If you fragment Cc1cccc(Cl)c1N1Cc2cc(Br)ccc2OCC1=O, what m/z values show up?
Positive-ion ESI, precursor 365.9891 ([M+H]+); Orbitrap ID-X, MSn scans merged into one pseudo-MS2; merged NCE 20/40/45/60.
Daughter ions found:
117.057 | 100 <C8H7N+>; 184.960 | 62 <C7H6BrO+>; 89.038 | 42 <C7H5+>; 365.989 | 39 <C16H14BrClNO2+>; 78.046 | 39 <C6H6+>; 90.046 | 32 <C7H6+>; 152.026 | 27 <C8H7ClN+>; 154.042 | 15 <C8H9ClN+>
